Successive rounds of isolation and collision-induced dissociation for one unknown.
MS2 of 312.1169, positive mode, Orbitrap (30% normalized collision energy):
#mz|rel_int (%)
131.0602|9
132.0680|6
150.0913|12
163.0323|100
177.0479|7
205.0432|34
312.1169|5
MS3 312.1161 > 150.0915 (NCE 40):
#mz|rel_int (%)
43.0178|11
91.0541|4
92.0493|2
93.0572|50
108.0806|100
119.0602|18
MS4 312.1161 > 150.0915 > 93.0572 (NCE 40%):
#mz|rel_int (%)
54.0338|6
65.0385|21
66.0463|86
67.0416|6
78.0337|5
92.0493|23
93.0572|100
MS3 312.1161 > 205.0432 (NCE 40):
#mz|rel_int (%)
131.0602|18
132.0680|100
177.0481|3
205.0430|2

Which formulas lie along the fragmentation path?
C17H18N3OS+ -(C8H6N2S)-> C9H12NO+ -(C3H5O)-> C6H7N+
C17H18N3OS+ -(C7H9N)-> C10H9N2OS+
{"adduct": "[M+H]+", "formula": "C17H17N3OS", "smiles": "Cc1ccc(NC(=O)CSCc2nc3ccccc3[nH]2)cc1"}
